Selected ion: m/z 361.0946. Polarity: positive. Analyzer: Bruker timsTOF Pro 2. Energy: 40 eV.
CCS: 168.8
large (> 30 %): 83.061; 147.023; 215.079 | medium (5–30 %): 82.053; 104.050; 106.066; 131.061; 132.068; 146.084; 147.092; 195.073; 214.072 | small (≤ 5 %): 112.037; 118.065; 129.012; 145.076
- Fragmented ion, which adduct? [M+H]+
- If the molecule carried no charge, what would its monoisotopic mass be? 360.0868
- Elemental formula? C14H15F3N4O2S
- Fragment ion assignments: 215.079 C10H10F3N2+, 132.068 C8H8N2+, 83.061 C4H7N2+
- Groups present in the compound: aniline nitrogen, sulfonamide, benzene ring, pyrazole, trifluoromethyl
- Suggested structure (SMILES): n1(C)cc(S(=O)(=O)N2CCN(CC(F)(F)F)c3ccccc32)cn1
